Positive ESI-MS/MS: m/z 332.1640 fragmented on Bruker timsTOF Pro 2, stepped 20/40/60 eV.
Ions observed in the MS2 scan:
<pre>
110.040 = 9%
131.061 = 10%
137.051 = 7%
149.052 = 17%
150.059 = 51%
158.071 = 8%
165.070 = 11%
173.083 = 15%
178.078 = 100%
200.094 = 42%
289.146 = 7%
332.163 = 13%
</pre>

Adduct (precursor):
[M+H]+
Which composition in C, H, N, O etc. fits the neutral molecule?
C15H18FN7O
Structure, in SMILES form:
CCCCc1nc(CNc2ccc(F)c(-n3nnnc3C)c2)no1
